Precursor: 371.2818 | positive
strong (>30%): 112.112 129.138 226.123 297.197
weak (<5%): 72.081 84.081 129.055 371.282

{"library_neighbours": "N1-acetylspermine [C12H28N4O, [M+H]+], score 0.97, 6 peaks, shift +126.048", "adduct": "[M+H]+", "formula": "C22H34N4O", "fragments": "297.197 C19H25N2O+, 226.123 C15H16NO+, 129.138 C7H17N2+, 112.112 C7H14N+, 84.081 C5H10N+", "name": "Naspm", "smiles": "NCCCNCCCCNCCCNC(=O)Cc1cccc2ccccc12", "instrument": "Orbitrap ID-X", "collision_energy": "NCE 30%"}
